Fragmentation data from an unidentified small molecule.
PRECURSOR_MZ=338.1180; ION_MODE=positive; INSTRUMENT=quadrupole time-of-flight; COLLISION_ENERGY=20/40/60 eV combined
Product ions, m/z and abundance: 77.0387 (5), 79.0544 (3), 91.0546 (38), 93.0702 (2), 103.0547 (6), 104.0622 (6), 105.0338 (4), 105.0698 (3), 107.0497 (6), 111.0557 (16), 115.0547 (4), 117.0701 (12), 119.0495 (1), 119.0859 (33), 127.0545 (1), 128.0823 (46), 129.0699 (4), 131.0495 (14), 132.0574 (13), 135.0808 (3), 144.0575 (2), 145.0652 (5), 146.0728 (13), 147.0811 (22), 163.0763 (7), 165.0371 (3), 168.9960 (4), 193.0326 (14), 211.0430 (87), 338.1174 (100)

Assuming [M+H]+, subtracting the adduct gives 338.1180 - 1.0073 = 337.1107 Da for the neutral.
69 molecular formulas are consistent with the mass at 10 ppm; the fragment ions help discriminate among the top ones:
C15H17ClFN5O +0.5 ppm, 96%
C14H17FN5O2P +1.0 ppm, 99%
C13H13F2N7O2 +2.5 ppm, 98%
C15H19N3O4S +3.3 ppm, 100%
Spectrum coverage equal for C15H19N3O4S and C14H17FN5O2P. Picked C15H19N3O4S, +3.3 ppm, RDBE 8.
Explained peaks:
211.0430 C10H11O3S+, loss of C5H9N3O
147.0811 C10H11O+, loss of C5H9N3O3S
128.0823 C5H10N3O+, loss of C10H10O3S
119.0859 C9H11+, loss of C6H9N3O4S
91.0546 C7H7+, loss of C8H13N3O4S; benzyl/tropylium
Cleavage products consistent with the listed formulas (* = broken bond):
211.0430 *S(=O)(=O)c1cccc2c1OC(C)(C)C2
147.0811 *c1cccc2c1OC(C)(C)C2
128.0823 *Nc1nnc(CCC)o1
Structure: CCCc1nnc(NS(=O)(=O)c2cccc3c2OC(C)(C)C3)o1 (C15H19N3O4S).
